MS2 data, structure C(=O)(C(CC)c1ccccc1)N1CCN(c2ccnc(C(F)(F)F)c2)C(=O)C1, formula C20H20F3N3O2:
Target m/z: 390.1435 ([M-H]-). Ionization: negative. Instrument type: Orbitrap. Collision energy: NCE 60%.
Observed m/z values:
Major (over 30%): 41.9980 [CNO-], 161.0321 [C6H4F3N2-], 187.0477 [C8H6F3N2-]
Moderate (5 to 30%): 146.0213 [C6H3F3N-], 160.0370 [C7H5F3N-], 172.0393 [C10H6NO2-], 186.0552 [C11H8NO2-]
